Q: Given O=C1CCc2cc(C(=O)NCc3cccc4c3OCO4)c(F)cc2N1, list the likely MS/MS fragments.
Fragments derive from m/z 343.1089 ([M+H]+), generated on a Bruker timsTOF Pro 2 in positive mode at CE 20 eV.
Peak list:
135.0447[0.41], 192.0462[1.00] [C10H7FNO2+], 221.0731[0.05] [C11H10FN2O2+], 343.1095[0.27] [C18H16FN2O4+]
CCS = 180.4
